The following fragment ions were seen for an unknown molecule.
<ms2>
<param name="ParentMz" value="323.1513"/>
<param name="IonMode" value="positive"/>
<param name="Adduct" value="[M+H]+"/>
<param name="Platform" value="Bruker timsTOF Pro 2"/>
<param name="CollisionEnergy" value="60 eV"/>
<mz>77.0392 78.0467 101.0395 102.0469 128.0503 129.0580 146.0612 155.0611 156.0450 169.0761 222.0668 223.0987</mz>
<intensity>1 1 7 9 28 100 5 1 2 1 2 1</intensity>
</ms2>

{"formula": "C18H18N4O2", "smiles": "c1ccc2c(C(=O)Nc3cnn(CC4CCCO4)c3)ccnc2c1"}
